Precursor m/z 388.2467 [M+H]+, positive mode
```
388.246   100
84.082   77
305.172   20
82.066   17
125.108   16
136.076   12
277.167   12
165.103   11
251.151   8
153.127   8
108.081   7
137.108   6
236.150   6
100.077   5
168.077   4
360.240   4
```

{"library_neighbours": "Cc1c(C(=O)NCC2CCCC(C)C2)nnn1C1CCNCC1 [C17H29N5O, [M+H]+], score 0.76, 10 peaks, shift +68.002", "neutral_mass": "387.2383", "candidate_formulas": "C19H29N7O2 (+3.0 ppm), C24H29N5 (-7.4 ppm), C17H35F2NO6 (-9.9 ppm), C19H34FN3O2S (+9.9 ppm); 39 CHNOPSFCl formulas within 10 ppm", "formula": "C19H29N7O2", "smiles": "Cc1c(C(=O)NC(C)c2nc(C3CCCCC3)no2)nnn1C1CCNCC1", "instrument": "Bruker timsTOF Pro 2", "collision_energy": "20/40/60 eV combined", "ccs": "216.3"}
